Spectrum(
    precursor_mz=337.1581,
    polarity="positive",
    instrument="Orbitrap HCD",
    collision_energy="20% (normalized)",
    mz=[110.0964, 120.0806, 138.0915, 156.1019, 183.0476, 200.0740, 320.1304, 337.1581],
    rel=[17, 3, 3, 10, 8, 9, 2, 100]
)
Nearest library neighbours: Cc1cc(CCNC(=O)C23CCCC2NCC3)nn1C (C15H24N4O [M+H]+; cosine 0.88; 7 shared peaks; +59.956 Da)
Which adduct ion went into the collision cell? [M+H]+
Identify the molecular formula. C17H24N2O3S
Assign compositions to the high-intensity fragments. 200.0740 C9H14NO2S+; 183.0476 C9H11O2S+; 110.0964 C7H12N+
What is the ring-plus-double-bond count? 7
Identify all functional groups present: amide, sulfone, secondary amine, benzene ring, pyrrolidine
Suggested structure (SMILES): CS(=O)(=O)c1ccccc1CCNC(=O)C12CCCC1NCC2
